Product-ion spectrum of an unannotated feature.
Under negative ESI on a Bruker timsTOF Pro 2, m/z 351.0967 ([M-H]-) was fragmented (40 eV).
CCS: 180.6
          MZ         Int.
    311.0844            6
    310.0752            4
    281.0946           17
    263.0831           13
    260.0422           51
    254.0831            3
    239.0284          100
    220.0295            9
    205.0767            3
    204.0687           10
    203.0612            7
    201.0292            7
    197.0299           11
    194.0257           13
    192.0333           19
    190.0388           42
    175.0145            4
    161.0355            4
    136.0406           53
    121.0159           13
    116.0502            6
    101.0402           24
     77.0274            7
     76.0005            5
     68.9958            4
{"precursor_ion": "C17H14F3N2O3-", "formula": "C17H15F3N2O3", "smiles": "n1ccc(C(=O)NC(Cc2ccccc2)C(F)(F)F)cc1C(=O)OC"}
